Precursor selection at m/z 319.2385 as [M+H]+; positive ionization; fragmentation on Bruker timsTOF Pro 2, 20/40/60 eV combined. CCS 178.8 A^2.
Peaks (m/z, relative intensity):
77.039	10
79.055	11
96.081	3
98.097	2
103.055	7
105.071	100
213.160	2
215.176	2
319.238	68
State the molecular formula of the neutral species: C19H30N2O2. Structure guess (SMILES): Cc1ccc(CN2CCC(CNC(=O)C(O)C(C)C)CC2)cc1.
